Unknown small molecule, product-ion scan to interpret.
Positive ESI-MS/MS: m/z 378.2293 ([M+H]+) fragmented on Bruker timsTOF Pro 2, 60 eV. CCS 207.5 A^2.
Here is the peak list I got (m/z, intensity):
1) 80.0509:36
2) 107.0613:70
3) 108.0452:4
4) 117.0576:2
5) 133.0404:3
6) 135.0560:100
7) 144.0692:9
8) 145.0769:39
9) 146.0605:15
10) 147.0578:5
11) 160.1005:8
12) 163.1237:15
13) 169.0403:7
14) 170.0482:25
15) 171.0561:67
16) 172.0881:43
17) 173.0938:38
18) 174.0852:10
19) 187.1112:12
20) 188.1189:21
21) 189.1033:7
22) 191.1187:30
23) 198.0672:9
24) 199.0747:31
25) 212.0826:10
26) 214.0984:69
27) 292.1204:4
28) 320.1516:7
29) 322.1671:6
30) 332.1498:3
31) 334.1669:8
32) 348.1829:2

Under [M+H]+, neutral M equals 378.2293 - 1.0073 = 377.2220 Da.
Mass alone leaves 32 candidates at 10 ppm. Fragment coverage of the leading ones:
C22H27N5O +1.2 ppm, 87%
C19H28FN5O2 -1.8 ppm, 87%
C20H32N3O2P -3.2 ppm, 81%
Tied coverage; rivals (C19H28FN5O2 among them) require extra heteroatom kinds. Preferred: C22H27N5O, +1.2 ppm, RDBE 12.
Which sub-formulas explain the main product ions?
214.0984 C12H12N3O+, loss of C10H16N2
199.0747 C11H9N3O+, loss of C11H19N2
172.0881 C10H10N3+, loss of C12H18N2O
171.0561 C10H7N2O+, loss of C12H21N3
145.0769 C9H9N2+, loss of C13H19N3O
135.0560 C7H7N2O+, loss of C15H21N3
107.0613 C6H7N2+, loss of C16H21N3O
Substructures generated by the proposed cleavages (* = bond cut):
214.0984 *C(=O)Nc1ccc2nc(N(C)C)ccc2c1
171.0561 *C(=O)Nc1ccc2nc(*)ccc2c1
135.0560 *C(=O)c1cnn(*)c1C1CC1
107.0613 *c1cnn(*)c1C1CC1
These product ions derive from CC(C)Cn1ncc(C(=O)Nc2ccc3nc(N(C)C)ccc3c2)c1C1CC1, molecular formula C22H27N5O.
